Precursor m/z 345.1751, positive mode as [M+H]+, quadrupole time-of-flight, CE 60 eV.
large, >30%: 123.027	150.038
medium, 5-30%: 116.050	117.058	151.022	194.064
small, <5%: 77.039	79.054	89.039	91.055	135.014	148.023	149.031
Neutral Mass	344.1671
Formula	C18H24N4OS
Fragments	194.064 C10H12NOS+, 151.022 C8H7OS+, 150.038 C8H8NS+, 149.031 C8H7NS+, 123.027 C7H7S+, 117.058 C8H7N+, 116.050 C8H6N+, 91.055 C7H7+
Smiles	Cc1ccc(SC2CCCC2)c(C(=O)NCCn2cnnc2C)c1
Name	2-(cyclopentylsulfanyl)-5-methyl-N-[2-(3-methyl-4H-1,2,4-triazol-4-yl)ethyl]benzamide
